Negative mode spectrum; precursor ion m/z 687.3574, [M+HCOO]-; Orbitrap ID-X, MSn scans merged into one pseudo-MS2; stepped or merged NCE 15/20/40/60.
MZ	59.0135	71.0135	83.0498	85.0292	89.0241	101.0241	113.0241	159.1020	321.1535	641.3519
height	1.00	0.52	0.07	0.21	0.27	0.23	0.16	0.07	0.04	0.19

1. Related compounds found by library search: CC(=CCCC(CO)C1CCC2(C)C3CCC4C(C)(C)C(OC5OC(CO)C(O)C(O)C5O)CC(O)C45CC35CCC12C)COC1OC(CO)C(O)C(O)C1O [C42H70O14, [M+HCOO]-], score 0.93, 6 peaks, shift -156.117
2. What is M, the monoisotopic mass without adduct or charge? 642.3615
3. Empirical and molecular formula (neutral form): C33H54O12
4. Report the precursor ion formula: C34H55O14-
5. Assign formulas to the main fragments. 89.0241 C3H5O3-, 71.0135 C3H3O2-, 59.0135 C2H3O2-
6. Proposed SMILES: C(CC(C)(C)OC1OC(CO)C(O)C(O)C1O)C(O)C(C)(O)C1CCC2(O)C3=CC(=O)C4CC(O)C(O)CC4(C)C3CCC12C
7. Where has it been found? Rhaponticum carthamoides, Pfaffia iresinoides
